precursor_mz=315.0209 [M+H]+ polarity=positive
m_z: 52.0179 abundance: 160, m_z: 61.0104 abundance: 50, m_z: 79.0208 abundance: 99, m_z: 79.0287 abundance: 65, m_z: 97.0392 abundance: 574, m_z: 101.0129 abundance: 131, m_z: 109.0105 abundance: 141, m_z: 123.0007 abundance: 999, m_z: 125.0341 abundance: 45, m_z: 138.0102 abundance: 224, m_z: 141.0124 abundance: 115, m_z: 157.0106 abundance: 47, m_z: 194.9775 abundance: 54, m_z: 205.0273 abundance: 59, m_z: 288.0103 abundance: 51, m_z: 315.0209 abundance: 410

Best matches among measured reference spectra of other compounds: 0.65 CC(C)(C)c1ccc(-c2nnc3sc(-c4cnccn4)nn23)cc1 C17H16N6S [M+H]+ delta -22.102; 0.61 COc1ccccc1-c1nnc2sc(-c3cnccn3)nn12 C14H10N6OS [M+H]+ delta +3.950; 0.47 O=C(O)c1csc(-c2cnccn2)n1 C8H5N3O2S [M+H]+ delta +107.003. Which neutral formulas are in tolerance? C11H8F5O3P (+1.6 ppm), C13H7ClN6S (-1.7 ppm), C15H10ClF3S (-2.4 ppm), C12H11ClN2O4S (+2.6 ppm), C8H4F2N8O2S (-3.1 ppm); 49 CHNOPSFCl formulas within 5 ppm. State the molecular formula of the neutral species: C13H7ClN6S. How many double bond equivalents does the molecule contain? 13. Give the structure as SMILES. Clc1cccc(-c2nnc3sc(-c4cnccn4)nn23)c1. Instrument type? Orbitrap ID-X. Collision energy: NCE 45.
